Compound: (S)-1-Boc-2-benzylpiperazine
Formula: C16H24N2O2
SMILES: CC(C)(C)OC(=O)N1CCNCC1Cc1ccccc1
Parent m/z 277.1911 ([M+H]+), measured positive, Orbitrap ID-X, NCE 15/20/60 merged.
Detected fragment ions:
177.139 100
221.129 51
91.054 25
117.070 21
44.049 18
134.096 12
57.070 7
73.076 6
85.076 4
177.101 3
160.112 2
